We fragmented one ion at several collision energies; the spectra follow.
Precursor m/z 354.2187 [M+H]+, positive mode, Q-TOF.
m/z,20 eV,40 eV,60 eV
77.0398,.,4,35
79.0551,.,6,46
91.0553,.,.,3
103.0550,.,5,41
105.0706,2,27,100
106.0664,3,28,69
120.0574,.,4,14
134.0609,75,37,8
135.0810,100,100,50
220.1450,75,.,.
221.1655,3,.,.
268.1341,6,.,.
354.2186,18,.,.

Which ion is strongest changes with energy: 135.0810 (C9H11O+) at the low end, 105.0706 (C8H9+) at the high end.
{"formula": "C21H27N3O2", "smiles": "O(C)c1ccccc1C(C)N1CCN(C(=O)c2cc[nH]c2C2CC2)CC1"}
